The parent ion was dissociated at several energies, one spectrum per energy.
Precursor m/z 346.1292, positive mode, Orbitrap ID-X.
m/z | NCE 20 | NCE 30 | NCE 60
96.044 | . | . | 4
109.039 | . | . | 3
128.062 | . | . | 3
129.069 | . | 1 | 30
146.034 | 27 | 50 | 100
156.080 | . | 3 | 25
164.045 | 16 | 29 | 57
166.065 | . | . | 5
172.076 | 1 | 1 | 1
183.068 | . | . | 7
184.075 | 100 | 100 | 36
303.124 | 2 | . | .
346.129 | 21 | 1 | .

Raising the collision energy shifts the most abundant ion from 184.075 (C12H10NO+) to 146.034 (C7H4N3O+).
How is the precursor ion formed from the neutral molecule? [M+H]+. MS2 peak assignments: 184.075 C12H10NO+; 156.080 C11H10N+; 146.034 C7H4N3O+. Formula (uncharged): C19H15N5O2. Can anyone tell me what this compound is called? N-[(2-PHENOXYPYRIDIN-3-YL)METHYL]PYRAZOLO[1,5-A]PYRIMIDINE-3-CARBOXAMIDE. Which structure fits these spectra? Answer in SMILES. O=C(NCc1cccnc1Oc1ccccc1)c1cnn2cccnc12.
